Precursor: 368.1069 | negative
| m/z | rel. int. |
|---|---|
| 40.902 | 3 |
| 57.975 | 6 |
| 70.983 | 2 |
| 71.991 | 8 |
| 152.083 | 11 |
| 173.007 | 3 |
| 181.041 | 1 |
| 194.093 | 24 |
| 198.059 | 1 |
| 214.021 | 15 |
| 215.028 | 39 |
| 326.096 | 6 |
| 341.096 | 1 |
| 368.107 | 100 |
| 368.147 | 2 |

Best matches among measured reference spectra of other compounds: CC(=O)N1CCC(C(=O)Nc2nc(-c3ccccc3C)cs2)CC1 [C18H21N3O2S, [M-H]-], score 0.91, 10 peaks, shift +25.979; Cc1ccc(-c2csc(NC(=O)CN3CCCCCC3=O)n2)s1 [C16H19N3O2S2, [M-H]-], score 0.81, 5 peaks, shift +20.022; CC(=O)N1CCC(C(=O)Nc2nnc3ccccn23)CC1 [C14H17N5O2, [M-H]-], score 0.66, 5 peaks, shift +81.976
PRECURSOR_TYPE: [M-H]-
Formula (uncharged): C19H19N3O3S
Precursor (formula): C19H18N3O3S-
Which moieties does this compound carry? amide; benzene ring; piperidine; furan; thiazole
Annotation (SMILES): CC(=O)N1CCC(C(=O)Nc2nc(-c3cc4ccccc4o3)cs2)CC1
Which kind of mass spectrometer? Orbitrap ID-X
Energy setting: merged NCE 20/45/60
